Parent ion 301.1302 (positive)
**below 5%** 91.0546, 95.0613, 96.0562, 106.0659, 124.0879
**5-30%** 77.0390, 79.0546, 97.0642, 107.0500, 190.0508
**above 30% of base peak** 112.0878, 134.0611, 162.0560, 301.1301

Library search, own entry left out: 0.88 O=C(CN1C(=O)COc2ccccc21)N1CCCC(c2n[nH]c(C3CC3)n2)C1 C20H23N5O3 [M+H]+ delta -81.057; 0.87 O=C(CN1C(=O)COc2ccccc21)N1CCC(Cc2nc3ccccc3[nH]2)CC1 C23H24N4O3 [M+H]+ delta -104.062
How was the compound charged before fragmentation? [M+H]+
Formula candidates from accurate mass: C7H18ClFN8O2 (+1.3 ppm), C15H16N4O3 (+2.3 ppm), C10H16F4N4O2 (+6.6 ppm), C10H22F2N4S2 (-8.2 ppm); 37 CHNOPSFCl formulas within 10 ppm
Formula: C15H16N4O3
Write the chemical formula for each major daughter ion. 162.0560 C9H8NO2+, 134.0611 C8H8NO+, 112.0878 C5H10N3+
Groups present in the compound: amide, lactam, benzene ring, pyrazole
Which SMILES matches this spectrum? Cc1cc(NC(=O)CN2C(=O)COc3ccccc32)n(C)n1
Instrument: Bruker timsTOF Pro 2
Energy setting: 20/40/60 eV combined
Collision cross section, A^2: 170.7
